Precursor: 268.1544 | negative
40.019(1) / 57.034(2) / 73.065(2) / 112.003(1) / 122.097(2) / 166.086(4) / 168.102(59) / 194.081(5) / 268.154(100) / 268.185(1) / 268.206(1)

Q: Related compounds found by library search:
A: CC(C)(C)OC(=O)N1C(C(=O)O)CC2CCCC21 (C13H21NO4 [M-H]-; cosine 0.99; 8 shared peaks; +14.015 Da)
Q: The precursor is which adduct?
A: [M-H]-
Q: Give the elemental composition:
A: C14H23NO4
Q: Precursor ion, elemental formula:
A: C14H22NO4-
Q: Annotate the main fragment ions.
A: 194.081 C10H12NO3-, 168.102 C9H14NO2-, 166.086 C9H12NO2-
Q: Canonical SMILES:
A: CC(C)(C)OC(=O)N1C(C(=O)O)CC2CCCCC21
Q: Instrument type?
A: Orbitrap ID-X
Q: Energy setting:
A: NCE 20/45/60 merged
